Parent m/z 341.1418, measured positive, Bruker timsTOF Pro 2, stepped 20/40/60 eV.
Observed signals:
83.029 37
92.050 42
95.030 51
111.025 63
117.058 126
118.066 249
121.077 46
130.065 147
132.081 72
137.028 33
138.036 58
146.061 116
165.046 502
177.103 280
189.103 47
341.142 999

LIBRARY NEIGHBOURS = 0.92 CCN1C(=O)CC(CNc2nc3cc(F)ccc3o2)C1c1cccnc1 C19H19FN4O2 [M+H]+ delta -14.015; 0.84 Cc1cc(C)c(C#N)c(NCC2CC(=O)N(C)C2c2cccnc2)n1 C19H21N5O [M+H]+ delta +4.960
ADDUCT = [M+H]+
CANDIDATE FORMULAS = C11H17FN10S (+0.8 ppm), C7H20ClF3N8O2 (-1.4 ppm), C18H17FN4O2 (+2.9 ppm), C9H20F4N4O5 (-7.2 ppm), C14H28O5S2 (-9.7 ppm); 59 CHNOPSFCl formulas within 10 ppm
FORMULA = C18H17FN4O2
SMILES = CN1C(=O)CC(CNc2nc3cc(F)ccc3o2)C1c1cccnc1
